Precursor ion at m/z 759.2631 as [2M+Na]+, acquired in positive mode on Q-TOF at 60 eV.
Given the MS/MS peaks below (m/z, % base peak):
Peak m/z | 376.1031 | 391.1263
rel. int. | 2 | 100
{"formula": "C20H20N2O5", "precursor_ion": "C40H40N4NaO10+", "fragments": "391.1263 C20H20N2NaO5+"}
